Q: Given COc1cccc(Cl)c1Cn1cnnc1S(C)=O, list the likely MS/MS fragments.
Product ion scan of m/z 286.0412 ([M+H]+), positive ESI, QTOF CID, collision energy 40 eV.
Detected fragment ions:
- s [> 30 %]: 125.0162 155.0265 [C8H8ClO+]
- m [5–30 %]: 89.0393 [C7H5+] 91.0553 [C7H7+] 127.0315 [C7H8Cl+]
- w [≤ 5 %]: 99.0004
Ion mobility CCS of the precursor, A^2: 160.2
